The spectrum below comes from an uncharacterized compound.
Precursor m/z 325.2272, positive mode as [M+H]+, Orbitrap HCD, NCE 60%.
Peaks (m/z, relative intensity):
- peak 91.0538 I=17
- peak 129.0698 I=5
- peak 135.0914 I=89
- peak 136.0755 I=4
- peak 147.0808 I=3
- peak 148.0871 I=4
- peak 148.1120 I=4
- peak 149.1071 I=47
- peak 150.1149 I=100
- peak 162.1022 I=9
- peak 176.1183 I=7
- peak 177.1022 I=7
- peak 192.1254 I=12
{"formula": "C21H28N2O", "smiles": "CCN(CC)c1ccc(NC(=O)CCCc2ccccc2)c(C)c1"}
